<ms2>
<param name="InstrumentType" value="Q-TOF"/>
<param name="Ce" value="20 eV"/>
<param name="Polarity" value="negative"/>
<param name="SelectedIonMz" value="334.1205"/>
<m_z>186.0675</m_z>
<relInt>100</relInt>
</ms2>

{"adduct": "[M-H]-", "neutral_mass": "335.1270", "candidate_formulas": "C14H20F3N3OS (-0.4 ppm), C19H17N3O3 (+2.3 ppm), C16H24ClF2NS (-2.5 ppm), C9H18FN9O2S (-3.1 ppm); 60 CHNOPSFCl formulas within 10 ppm", "formula": "C19H17N3O3", "fragments": "186.0675 C10H8N3O-", "smiles": "O=C(NCC(C(=O)O)c1ccccc1)c1ccc(-n2cccn2)cc1"}
